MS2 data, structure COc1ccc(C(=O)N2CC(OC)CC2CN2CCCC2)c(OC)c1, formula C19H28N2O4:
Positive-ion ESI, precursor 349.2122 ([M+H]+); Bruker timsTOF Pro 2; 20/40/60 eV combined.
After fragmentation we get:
# above 30% of base peak
165.056 [C9H9O3+], 278.140 [C15H20NO4+], 349.214 [C19H29N2O4+]
# 5-30%
122.037 [C7H6O2+]
# below 5%
77.040 [C6H5+], 107.014 [C6H3O2+], 135.045 [C8H7O2+], 150.032, 151.039 [C8H7O3+], 232.098 [C13H14NO3+]
CCS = 184.8
